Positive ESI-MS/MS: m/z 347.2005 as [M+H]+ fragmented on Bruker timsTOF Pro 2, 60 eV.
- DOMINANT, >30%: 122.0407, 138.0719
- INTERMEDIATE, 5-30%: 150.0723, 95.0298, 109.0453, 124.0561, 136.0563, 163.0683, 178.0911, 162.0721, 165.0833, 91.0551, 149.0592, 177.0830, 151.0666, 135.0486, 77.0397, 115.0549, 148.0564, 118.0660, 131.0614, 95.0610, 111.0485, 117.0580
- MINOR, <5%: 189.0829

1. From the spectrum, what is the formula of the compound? C17H23FN6O
2. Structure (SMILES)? CC(C)(C)c1nnnn1CC(=O)N1CCN(c2ccccc2F)CC1
3. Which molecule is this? 2-(5-tert-butyl-1H-1,2,3,4-tetrazol-1-yl)-1-[4-(2-fluorophenyl)piperazin-1-yl]ethan-1-one
